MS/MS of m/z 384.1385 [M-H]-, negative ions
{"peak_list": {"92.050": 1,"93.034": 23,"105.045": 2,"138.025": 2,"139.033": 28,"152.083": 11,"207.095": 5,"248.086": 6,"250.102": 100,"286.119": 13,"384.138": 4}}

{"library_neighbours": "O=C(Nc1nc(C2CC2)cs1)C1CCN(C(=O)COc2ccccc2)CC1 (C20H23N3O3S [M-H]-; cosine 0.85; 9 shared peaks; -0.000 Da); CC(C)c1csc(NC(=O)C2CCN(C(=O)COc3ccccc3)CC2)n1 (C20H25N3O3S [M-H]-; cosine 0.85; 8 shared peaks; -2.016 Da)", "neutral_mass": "385.1460", "formula": "C20H23N3O3S", "precursor_ion": "C20H22N3O3S-", "smiles": "C(=O)(COc1ccccc1)N1CCCC(C(=O)Nc2nc(C3CC3)cs2)C1", "name": "N-(4-cyclopropyl-1,3-thiazol-2-yl)-1-(2-phenoxyacetyl)piperidine-3-carboxamide", "instrument": "Bruker timsTOF Pro 2", "collision_energy": "40 eV", "ccs": "203.5"}
